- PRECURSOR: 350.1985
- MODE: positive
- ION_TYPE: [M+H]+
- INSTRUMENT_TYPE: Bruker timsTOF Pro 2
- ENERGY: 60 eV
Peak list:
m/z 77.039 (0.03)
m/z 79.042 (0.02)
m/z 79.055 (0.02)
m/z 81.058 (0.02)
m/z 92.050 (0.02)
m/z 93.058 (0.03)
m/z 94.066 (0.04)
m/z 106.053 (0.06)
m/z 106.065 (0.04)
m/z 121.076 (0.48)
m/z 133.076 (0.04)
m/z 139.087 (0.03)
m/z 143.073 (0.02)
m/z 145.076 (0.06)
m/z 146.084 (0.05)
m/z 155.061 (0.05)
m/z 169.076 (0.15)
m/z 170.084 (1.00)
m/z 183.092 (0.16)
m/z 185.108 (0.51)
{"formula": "C20H23N5O", "smiles": "Cc1ccc2[nH]c(C3CCCN3C(=O)c3cc(N(C)C)ccn3)nc2c1"}
